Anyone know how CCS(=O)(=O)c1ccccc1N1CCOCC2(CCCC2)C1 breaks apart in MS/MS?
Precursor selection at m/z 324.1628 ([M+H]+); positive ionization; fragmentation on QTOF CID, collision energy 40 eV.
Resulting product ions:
HIGH (>30%): 124.022, 212.074. MID (5-30%): 119.073, 125.006, 166.033, 140.017, 118.065, 95.086.
